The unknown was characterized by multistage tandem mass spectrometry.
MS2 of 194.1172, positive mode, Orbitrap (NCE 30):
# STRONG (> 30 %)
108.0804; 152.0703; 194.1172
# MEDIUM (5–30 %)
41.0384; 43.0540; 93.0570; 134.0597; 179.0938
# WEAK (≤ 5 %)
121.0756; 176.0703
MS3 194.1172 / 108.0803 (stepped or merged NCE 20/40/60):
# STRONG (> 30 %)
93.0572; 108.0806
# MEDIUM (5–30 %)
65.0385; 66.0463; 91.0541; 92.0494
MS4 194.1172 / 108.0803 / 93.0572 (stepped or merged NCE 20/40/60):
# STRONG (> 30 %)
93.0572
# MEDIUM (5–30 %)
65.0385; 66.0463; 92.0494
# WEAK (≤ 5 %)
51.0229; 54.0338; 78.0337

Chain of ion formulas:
C11H16NO2+, minus C4H6O2 gives C7H10N+, minus CH3 gives C6H7N+
{"adduct": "[M+H]+", "formula": "C11H15NO2", "smiles": "c1ccc(C(=O)O)c(C)c1NC(C)C", "name": "2-methyl-3-[(propan-2-yl)amino]benzoic acid"}
